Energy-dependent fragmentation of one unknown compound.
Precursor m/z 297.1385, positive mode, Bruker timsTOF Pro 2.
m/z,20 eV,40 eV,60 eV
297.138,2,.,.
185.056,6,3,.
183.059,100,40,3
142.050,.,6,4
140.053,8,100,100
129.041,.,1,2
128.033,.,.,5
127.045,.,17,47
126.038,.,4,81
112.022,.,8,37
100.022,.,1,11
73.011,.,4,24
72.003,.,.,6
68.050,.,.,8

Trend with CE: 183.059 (C8H11N2OS+) dominant early, 140.053 (C7H10NS+) dominant late.
1. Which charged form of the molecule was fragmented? [M+H]+
2. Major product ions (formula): 183.059 C8H11N2OS+; 140.053 C7H10NS+; 127.045 C6H9NS+; 126.038 C6H8NS+; 112.022 C5H6NS+; 100.022 C4H6NS+
3. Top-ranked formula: C13H20N4O2S
4. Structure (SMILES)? CCN1CN(C(=O)NCC(C)c2nc(C)cs2)CC1=O
